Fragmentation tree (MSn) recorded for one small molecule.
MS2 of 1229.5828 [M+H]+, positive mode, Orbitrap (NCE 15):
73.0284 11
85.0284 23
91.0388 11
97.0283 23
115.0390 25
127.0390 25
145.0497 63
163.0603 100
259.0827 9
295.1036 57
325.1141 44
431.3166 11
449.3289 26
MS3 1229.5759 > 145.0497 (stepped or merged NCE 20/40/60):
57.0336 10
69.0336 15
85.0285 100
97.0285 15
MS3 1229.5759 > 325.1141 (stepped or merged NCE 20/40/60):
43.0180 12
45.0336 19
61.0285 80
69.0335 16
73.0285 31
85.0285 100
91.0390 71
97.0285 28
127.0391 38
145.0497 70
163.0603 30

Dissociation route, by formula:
C56H93O29+ -(C50H84O25)-> C6H9O4+
C56H93O29+ -(C44H72O19)-> C12H21O10+
1. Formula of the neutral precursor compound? C56H92O29
2. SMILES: O1CC(C)CCC12OC1C(O)C3C4CCC5CC(OC6OC(CO)C(OC7OC(CO)C(O)C(OC8OCC(O)C(O)C8O)C7OC7OC(CO)C(O)C(OC8OC(CO)C(O)C(O)C8O)C7O)C(O)C6O)C(O)CC5(C)C4CCC3(C)C1C2C
3. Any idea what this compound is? Digitonin
